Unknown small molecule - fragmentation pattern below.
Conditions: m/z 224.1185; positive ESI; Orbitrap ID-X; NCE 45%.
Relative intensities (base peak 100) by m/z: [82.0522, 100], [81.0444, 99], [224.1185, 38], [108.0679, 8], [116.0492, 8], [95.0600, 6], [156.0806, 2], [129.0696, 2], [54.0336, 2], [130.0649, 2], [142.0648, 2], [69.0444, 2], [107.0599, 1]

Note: [M+H]+ assumed; M = 224.1185 - 1.0073 = 223.1112 Da.
Mass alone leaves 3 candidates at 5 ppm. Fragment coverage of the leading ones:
C14H13N3 +1.2 ppm, 100%
C11H14FN3O -3.9 ppm, 98%
C6H17N5O2S +4.2 ppm, 44%
Of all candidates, C14H13N3 explains the product ions best (+1.2 ppm, RDBE 10).
Explaining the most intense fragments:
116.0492 C8H6N+, loss of C6H8N2
108.0679 C6H8N2+, loss of C8H6N
95.0600 C5H7N2+, loss of C9H7N
82.0522 C4H6N2+, loss of C10H8N
81.0444 C4H5N2+, loss of C10H9N
Explained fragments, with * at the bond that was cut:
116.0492 *C(*)c1ccc(C#N)cc1
108.0679 *CCCc1cncn1*
95.0600 *CCc1cncn1*
82.0522 *Cc1cncn1*
Identity: Fadrozole, C14H13N3, structure N#Cc1ccc(C2CCCc3cncn32)cc1.
